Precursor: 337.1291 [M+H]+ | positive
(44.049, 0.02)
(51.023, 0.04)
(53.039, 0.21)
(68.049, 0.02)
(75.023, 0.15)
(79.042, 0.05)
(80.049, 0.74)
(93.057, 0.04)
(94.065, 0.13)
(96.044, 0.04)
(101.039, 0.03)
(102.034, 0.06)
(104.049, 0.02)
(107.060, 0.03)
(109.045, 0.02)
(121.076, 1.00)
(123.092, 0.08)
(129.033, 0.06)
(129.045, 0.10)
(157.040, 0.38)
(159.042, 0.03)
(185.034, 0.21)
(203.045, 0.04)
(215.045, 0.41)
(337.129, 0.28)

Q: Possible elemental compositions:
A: C18H16N4O3 (-1.2 ppm), C9H22ClFN4O6 (+1.9 ppm), C17H20O7 (+2.7 ppm), C13H24F4OS2 (+4.0 ppm), C11H21FN6OS2 (+4.7 ppm); 35 CHNOPSFCl formulas within 5 ppm
Q: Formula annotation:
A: C18H16N4O3
Q: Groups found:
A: amide; benzene ring; pyridine; pyrazole
Q: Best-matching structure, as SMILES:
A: CN(Cc1ccncc1)C(=O)c1cn[nH]c1-c1ccc2c(c1)OCO2
Q: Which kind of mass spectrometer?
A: Orbitrap ID-X, MSn scans merged into one pseudo-MS2
Q: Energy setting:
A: NCE 20/40/45/60 merged
